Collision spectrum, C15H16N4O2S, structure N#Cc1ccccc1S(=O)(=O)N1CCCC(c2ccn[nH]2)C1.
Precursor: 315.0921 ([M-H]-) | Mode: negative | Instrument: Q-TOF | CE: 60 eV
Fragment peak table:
(77.9663 51) NO2S-
(80.0382 81) C4H4N2-
(81.0460 110) C4H5N2-
(89.0140 35) C5HN2-
(102.0351 999) C7H4N-
(105.0327 38)
(106.0537 60) C6H6N2-
(117.0455 561) C7H5N2-
(118.0289 128)
(121.0766 34) C7H9N2-
(141.0441 38)
(150.1050 71) C8H12N3-
